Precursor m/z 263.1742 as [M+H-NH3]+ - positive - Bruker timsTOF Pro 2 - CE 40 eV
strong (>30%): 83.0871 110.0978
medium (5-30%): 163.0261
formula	C15H25N3O2
fragments	110.0978 C7H12N+; 83.0871 C6H11+
smiles	NC(=O)CC1(CNC(=O)N2CCCC(C3CC3)C2)CC1
